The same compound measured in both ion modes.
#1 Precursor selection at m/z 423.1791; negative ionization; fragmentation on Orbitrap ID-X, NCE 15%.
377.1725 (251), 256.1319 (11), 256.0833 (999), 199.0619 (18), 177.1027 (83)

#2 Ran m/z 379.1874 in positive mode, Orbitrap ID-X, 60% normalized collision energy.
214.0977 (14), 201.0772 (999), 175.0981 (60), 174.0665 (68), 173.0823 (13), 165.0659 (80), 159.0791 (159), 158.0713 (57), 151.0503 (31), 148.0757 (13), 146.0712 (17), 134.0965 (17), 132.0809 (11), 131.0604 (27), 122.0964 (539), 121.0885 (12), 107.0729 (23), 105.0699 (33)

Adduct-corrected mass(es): 378.1809 from 423.1791 as [M+HCOO]-, 378.1801 from 379.1874 as [M+H]+.
Q: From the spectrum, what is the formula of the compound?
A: C20H22N6O2
Q: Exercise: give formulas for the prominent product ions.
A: from the [M+H]+ precursor, 201.0772 C10H9N4O+; 175.0981 C9H11N4+; 174.0665 C9H8N3O+; 159.0791 C9H9N3+; 122.0964 C8H12N+
Q: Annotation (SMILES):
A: N(C(=O)CNC(=O)NCc1ccnc(-n2ccnc2)c1)c1c(C)cccc1C
